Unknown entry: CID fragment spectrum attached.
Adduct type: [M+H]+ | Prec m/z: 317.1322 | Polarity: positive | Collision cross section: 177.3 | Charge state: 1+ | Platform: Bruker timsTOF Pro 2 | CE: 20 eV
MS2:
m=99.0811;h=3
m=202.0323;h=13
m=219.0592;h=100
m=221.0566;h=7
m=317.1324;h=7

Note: [M+H]+ assumed; M = 317.1322 - 1.0073 = 316.1249 Da.
Even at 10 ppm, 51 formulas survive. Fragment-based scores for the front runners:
C15H14F2N6 +0.4 ppm, 95%
C17H20N2O2S +1.2 ppm, 95%
C13H20N2O7 -6.7 ppm, 95%
In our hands C17H20N2O2S and C15H14F2N6 covered the product ions equally; we went with C17H20N2O2S (+1.2 ppm, RDBE 9).
Annotated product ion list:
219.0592 C11H11N2OS+, loss of C6H10O
202.0323 C11H8NOS+, loss of C6H13NO
Each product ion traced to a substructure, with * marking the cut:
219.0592 *NC(=O)c1cccc(-c2csc(C)n2)c1
202.0323 *C(=O)c1cccc(-c2csc(C)n2)c1
Structure: Cc1nc(-c2cccc(C(=O)NC3(C)CCOCC3)c2)cs1 (C17H20N2O2S).
